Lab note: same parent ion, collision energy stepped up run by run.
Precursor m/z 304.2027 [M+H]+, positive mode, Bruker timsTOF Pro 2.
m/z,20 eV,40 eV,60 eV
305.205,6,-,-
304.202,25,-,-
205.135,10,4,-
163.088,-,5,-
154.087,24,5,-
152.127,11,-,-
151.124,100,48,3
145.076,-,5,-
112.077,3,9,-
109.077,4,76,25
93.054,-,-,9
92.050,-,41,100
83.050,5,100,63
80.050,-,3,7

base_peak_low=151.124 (C9H15N2+); base_peak_high=92.050 (C6H6N+)
{"fragments": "154.087 C8H12NO2+; 151.124 C9H15N2+; 109.077 C6H9N2+; 92.050 C6H6N+; 83.050 C5H7O+", "formula": "C17H25N3O2", "smiles": "CC1CC1C(=O)NCCC(=O)N(Cc1ccccn1)C(C)C"}
